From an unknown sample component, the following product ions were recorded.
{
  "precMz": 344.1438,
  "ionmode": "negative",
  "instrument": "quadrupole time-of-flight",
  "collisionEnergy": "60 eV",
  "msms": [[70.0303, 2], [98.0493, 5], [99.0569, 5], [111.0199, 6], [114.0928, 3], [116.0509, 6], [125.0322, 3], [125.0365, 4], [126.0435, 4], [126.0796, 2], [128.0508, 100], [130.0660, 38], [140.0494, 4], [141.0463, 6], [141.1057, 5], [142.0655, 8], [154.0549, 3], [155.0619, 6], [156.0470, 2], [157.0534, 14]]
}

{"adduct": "[M-H]-", "neutral_mass": "345.1511", "fragments": "157.0534 C10H7NO-; 141.0463 C9H5N2-; 130.0660 C9H8N-; 128.0508 C9H6N-; 116.0509 C8H6N-", "formula": "C18H23N3O2S", "rdbe": "9", "groups": "amide, thioether, benzene ring, indole", "smiles": "CC(C)N(C)C(=O)C1CSCN1C(=O)Cc1c[nH]c2ccccc12", "name": "3-[2-(1H-indol-3-yl)acetyl]-N-methyl-N-(propan-2-yl)-1,3-thiazolidine-4-carboxamide"}
